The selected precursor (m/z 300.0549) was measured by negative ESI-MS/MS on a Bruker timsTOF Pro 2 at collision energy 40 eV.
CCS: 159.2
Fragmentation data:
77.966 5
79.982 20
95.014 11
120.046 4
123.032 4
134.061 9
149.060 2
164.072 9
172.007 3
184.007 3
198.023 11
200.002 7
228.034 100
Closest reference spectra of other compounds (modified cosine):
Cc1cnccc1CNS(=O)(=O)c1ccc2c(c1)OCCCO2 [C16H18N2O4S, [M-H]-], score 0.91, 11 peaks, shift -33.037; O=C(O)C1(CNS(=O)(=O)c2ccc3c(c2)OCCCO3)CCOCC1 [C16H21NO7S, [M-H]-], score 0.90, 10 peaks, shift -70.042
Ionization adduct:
[M-H]-
Neutral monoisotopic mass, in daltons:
301.0620
Chemical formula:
C12H15NO6S
Identify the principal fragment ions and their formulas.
228.034 C9H10NO4S-, 200.002 C7H6NO4S-, 198.023 C8H8NO3S-, 79.982 H2NO2S-, 77.966 NO2S-
Title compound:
3-(3,4-dihydro-2H-1,5-benzodioxepine-7-sulfonamido)propanoic acid
Give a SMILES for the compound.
c12ccc(S(=O)(=O)NCCC(=O)O)cc1OCCCO2
